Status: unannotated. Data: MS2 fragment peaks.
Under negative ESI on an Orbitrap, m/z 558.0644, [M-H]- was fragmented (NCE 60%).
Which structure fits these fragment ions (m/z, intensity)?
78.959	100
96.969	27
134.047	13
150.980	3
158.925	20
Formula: C15H23N5O14P2
Name: Adenosine 5'-diphosphoribose
Smiles: Nc1ncnc2c1ncn2C1OC(COP(=O)(O)OP(=O)(O)OCC(O)C(O)C(O)C=O)C(O)C1O
